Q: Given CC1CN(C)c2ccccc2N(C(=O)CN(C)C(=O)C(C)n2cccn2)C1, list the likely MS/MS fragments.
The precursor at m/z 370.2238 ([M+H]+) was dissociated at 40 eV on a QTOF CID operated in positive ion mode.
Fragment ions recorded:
70.0652 2 C4H8N+
95.0605 100 C5H7N2+
98.0602 7 C5H8NO+
100.0758 4 C5H10NO+
123.0557 6 C6H7N2O+
126.0553 5 C6H8NO2+
133.0763 5 C8H9N2+
147.0921 10 C9H11N2+
162.1156 2 C10H14N2+
166.0980 57 C8H12N3O+
175.1234 6 C11H15N2+
177.1392 10 C11H17N2+
194.0930 2 C9H12N3O2+
199.1234 4 C13H15N2+
302.1865 5 C17H24N3O2+
Collision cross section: 184.5
